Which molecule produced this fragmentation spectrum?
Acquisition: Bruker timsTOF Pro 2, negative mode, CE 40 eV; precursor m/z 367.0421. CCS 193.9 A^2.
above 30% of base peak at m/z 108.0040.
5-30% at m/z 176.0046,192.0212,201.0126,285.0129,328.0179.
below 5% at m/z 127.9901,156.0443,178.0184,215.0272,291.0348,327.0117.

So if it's [M-H]-, the molecule itself is 367.0421 + 1.0073 = 368.0494 Da.
Searched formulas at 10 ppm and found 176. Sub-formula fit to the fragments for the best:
C18H13ClN4OS -1.3 ppm, 100%
C15H16N2O5S2 -1.9 ppm, 100%
C11H12F4N6S2 -2.0 ppm, 100%
C17H17ClO5S +2.3 ppm, 100%
Coverage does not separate C18H13ClN4OS from C15H16N2O5S2; the formula is C18H13ClN4OS (-1.3 ppm, RDBE 14).
My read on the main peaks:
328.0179 C15H9ClN4OS-, loss of C3H3
327.0117 C15H8ClN4OS-, loss of C3H4
291.0348 C15H7N4OS-, loss of C3H5Cl
201.0126 C10H5N2OS-, loss of C8H7ClN2
108.0040 C6H4S-, loss of C12H8ClN4O
Assign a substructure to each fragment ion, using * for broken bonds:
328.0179 *Sc1cccc(C(=O)Nc2ccn(-c3ncccc3Cl)n2)c1
327.0117 *Sc1cccc(C(=O)Nc2ccn(-c3ncccc3Cl)n2)c1
291.0348 *Sc1cccc(C(=O)Nc2ccn(-c3ncccc3*)n2)c1
108.0040 *Sc1cccc(*)c1
The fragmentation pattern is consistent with C#CCSc1cccc(C(=O)Nc2ccn(-c3ncccc3Cl)n2)c1, formula C18H13ClN4OS.
